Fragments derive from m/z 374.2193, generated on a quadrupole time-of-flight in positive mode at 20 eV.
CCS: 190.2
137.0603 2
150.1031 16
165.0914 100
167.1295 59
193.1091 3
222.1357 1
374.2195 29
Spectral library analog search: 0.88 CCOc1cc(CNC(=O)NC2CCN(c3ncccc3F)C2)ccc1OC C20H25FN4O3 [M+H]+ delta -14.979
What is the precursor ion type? [M+H]+
Which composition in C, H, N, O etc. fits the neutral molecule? C19H27N5O3
Annotated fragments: 167.1295 C8H15N4+, 165.0914 C10H13O2+, 150.1031 C8H12N3+
Structure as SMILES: CCOc1cc(CNC(=O)NC2CCCn3nc(CC)nc32)ccc1OC
